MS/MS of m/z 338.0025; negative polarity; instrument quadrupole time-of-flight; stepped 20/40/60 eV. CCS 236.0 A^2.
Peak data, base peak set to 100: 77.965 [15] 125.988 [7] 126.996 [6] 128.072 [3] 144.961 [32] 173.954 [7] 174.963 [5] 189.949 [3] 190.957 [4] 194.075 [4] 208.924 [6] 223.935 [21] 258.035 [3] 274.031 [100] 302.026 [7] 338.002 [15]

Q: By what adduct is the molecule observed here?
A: [M-H]-
Q: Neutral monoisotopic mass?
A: 339.0099
Q: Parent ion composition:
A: C12H14Cl2NO4S-
Q: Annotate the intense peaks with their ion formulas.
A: 274.031 C11H13ClNO3S-, 223.935 C6H4Cl2NO2S-, 144.961 C6H3Cl2-
Q: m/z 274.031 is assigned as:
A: C11H13ClNO3S-
Q: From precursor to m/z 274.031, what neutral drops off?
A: CHClO
Q: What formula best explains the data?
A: C12H15Cl2NO4S
Q: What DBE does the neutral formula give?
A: 5
Q: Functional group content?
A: carboxylic acid, sulfonamide, benzene ring, aryl chloride
Q: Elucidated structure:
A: CC(C)CC(NS(=O)(=O)c1c(Cl)cccc1Cl)C(=O)O
